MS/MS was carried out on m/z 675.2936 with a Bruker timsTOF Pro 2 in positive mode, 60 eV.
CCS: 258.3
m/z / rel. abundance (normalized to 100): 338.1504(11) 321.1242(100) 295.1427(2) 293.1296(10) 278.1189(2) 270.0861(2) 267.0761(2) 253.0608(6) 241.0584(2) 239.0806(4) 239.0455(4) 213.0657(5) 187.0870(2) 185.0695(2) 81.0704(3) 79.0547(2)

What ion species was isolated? [2M+H]+. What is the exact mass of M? 337.1426. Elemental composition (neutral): C19H19N3O3. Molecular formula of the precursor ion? C38H39N6O6+. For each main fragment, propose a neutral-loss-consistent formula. 338.1504 C19H20N3O3+; 321.1242 C19H17N2O3+; 293.1296 C18H17N2O2+; 253.0608 C14H9N2O3+; 213.0657 C12H9N2O2+. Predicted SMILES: NC(=O)c1cccc(Oc2ccc(NC(=O)C3CC3C3CC3)cn2)c1.
